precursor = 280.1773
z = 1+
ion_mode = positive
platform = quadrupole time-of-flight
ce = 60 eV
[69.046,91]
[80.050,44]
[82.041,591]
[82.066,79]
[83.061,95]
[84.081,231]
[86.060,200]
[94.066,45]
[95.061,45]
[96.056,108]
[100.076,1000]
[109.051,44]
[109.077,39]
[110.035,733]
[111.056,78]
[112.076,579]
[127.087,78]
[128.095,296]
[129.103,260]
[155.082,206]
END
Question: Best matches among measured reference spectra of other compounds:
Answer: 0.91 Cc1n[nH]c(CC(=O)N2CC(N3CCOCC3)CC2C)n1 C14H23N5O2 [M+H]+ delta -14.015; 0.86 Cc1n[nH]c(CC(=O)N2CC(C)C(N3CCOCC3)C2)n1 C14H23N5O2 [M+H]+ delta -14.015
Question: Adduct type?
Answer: [M+H]+
Question: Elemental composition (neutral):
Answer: C13H21N5O2
Question: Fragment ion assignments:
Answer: 110.035 C4H4N3O+; 100.076 C5H10NO+; 82.041 C3H4N3+
Question: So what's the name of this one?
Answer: 1-[2-methyl-4-(morpholin-4-yl)pyrrolidin-1-yl]-2-(1H-1,2,4-triazol-3-yl)ethan-1-one
Question: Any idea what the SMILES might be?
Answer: CC1CC(N2CCOCC2)CN1C(=O)Cc1nc[nH]n1
